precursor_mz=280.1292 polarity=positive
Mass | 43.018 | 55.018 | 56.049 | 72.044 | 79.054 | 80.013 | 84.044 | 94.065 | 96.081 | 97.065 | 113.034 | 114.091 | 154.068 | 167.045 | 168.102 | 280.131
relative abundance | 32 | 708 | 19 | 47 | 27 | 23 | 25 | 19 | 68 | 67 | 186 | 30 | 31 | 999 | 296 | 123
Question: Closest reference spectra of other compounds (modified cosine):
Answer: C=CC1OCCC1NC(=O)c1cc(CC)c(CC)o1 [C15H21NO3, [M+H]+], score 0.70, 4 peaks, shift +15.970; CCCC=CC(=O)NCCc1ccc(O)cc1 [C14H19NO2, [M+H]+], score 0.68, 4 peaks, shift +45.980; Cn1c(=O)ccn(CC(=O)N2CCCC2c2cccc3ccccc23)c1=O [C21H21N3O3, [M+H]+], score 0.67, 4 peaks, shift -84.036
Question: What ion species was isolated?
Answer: [M+H]+
Question: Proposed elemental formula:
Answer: C13H17N3O4
Question: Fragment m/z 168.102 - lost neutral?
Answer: C4H4N2O2
Question: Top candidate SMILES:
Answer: O=C(CCn1[nH]c(=O)ccc1=O)N1CCC2CC2(O)C1
Question: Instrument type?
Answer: Orbitrap ID-X, MSn scans merged into one pseudo-MS2
Question: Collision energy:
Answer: stepped or merged NCE 20/30/40/60
